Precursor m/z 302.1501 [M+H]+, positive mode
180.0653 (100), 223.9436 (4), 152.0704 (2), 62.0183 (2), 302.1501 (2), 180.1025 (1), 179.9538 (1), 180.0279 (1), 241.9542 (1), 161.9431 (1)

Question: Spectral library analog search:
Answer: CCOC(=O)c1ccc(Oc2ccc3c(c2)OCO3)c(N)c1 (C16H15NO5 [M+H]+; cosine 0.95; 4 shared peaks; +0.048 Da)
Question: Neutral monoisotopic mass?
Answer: 301.1426
Question: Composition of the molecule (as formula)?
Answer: C16H19N3O3
Question: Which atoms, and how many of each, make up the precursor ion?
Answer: C16H20N3O3+
Question: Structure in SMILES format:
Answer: C(C(=O)NCCc1ccccn1)n1cc(OC)c(=O)cc1C
Question: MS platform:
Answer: Orbitrap ID-X
Question: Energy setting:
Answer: NCE 20%
